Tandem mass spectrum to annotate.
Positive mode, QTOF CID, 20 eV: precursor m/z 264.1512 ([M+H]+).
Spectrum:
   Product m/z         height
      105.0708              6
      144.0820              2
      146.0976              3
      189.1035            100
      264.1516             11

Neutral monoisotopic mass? 263.1434
Which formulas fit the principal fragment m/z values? 189.1035 C11H13N2O+
What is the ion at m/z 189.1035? C11H13N2O+
Neutral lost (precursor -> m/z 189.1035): C3H6FN
Formula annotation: C14H18FN3O
What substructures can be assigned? secondary amine; urea; benzene ring
Give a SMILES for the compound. O=C(NCC1Cc2ccccc2CN1)N1CC(F)C1
Chemical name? 3-fluoro-N-[(1,2,3,4-tetrahydroisoquinolin-3-yl)methyl]azetidine-1-carboxamide
